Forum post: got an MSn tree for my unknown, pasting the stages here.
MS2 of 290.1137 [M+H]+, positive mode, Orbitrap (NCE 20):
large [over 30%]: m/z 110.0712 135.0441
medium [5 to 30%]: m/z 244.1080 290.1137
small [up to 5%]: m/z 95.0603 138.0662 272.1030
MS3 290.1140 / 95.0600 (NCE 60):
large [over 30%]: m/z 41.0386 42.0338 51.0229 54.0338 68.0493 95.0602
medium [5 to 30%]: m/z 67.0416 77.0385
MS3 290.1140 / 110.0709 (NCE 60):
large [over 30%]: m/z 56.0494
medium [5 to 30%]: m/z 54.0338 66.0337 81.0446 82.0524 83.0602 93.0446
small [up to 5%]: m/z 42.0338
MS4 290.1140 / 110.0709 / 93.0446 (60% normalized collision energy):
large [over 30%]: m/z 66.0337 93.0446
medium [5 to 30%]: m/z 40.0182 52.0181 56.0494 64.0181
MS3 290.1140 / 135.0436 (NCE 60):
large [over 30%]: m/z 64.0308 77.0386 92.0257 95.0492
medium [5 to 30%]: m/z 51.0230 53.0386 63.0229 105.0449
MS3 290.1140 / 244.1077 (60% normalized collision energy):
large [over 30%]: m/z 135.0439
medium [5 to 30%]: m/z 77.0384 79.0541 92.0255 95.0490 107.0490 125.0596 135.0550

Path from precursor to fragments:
C14H16N3O4+, minus C9H9NO4 gives C5H7N2+
C14H16N3O4+, minus C9H8O4 gives C5H8N3+, minus H3N gives C5H5N2+
C14H16N3O4+, minus C6H9N3O2 gives C8H7O2+
C14H16N3O4+, minus CH2O2 gives C13H14N3O2+
Formula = C14H15N3O4
Class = Carboxylic acids and derivatives / Amino acids, peptides, and analogues
Smiles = COc1ccc(C(=O)NC(Cc2cnc[nH]2)C(=O)O)cc1
